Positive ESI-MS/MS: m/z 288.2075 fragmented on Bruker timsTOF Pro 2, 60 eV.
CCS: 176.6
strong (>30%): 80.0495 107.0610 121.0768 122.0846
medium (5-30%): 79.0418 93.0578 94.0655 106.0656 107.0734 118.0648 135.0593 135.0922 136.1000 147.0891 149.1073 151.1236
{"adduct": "[M+H]+", "formula": "C17H25N3O", "groups": "amide, pyridine", "smiles": "CN(C)c1cc(C(=O)N(C2CCCCC2)C2CC2)ccn1"}
